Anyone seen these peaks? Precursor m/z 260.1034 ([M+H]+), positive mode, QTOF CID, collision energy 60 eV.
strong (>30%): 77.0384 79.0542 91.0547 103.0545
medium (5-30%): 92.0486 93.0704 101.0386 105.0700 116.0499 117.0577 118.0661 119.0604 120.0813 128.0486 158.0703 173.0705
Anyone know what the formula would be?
C13H13N3O3
Which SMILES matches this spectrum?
CCc1ccc(-c2noc(C3COC(=O)N3)n2)cc1
